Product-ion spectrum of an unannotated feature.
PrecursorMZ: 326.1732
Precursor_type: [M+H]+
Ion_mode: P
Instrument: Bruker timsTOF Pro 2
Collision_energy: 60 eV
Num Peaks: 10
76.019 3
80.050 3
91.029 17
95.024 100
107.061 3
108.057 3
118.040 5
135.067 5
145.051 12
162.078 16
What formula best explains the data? C16H19N7O. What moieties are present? amide, pyridine, pyrazole. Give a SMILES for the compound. CCC(CC)n1nccc1C(=O)Nc1ccc(-n2cncn2)cn1.
